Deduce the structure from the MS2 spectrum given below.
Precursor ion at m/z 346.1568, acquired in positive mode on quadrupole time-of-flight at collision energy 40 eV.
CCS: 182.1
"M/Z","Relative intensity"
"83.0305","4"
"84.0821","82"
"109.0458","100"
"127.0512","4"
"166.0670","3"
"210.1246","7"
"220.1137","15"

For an [M+H]+ ion, the uncharged species has mass 346.1568 - 1.0073 = 345.1495 Da.
10 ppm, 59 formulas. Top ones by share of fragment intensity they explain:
C15H21F2N3O4 -1.4 ppm, 100%
C18H20FN3O3 +1.9 ppm, 100%
C12H22F3N3O5 -4.7 ppm, 100%
Both C18H20FN3O3 and C15H21F2N3O4 account for the product ions equally. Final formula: C18H20FN3O3 (+1.9 ppm, RDBE 10).
Main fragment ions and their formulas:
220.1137 C13H15FNO+, loss of C5H6N2O2
109.0458 C7H6F+, loss of C11H15N3O3; fluorobenzyl
84.0821 C5H10N+, loss of C13H11FN2O3; tetrahydropyridinium (piperidine type)
Proposed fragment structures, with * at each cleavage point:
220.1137 *C1CCN(C(=O)Cc2ccc(F)cc2)CC1
109.0458 *Cc1ccc(F)cc1
84.0821 *C1CCN(*)CC1
In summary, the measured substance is Cc1c(C(=O)O)cnn1C1CCN(C(=O)Cc2ccc(F)cc2)CC1, of composition C18H20FN3O3.
